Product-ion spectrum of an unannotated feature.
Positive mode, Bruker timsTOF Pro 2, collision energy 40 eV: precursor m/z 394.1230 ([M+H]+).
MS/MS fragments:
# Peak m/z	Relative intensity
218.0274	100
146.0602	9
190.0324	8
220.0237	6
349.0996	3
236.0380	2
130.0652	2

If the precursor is [M+H]+, then M = 394.1230 - 1.0073 = 393.1157 Da.
Mass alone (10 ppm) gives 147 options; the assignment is C21H19N3O3S, error +2.6 ppm, RDBE 14.
Reading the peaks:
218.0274 C11H8NO2S+, loss of C10H12N2O
190.0324 C10H8NOS+, loss of C11H12N2O2
146.0602 C9H8NO+, loss of C12H12N2O2S
Substructures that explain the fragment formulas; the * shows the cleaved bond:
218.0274 *C(=O)c1csc(-c2ccc(OC)cc2)n1
190.0324 *c1csc(-c2ccc(OC)cc2)n1
146.0602 *c1ccccc1CC(*)C(N)=O
The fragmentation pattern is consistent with COc1ccc(-c2nc(C(=O)N3Cc4ccccc4CC3C(N)=O)cs2)cc1, formula C21H19N3O3S.
